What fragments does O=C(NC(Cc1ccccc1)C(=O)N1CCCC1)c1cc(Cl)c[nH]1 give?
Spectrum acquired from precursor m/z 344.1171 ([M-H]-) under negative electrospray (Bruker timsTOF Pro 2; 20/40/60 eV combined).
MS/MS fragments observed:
Dominant, 30-100%: m/z 344.118,273.044
Intermediate, 5-30%: m/z 229.054,181.989,143.002,126.983,99.996,98.989
